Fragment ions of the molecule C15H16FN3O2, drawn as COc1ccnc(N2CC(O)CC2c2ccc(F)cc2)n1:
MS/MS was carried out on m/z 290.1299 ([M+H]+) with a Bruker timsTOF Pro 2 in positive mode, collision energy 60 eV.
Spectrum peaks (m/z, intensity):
• 70.029 — 27
• 79.029 — 28
• 81.045 — 59
• 106.040 — 24
• 107.061 — 24
• 109.041 — 84
• 110.048 — 88
• 124.051 — 33
• 127.055 — 47
• 145.045 — 24
• 146.053 — 100
• 148.051 — 99
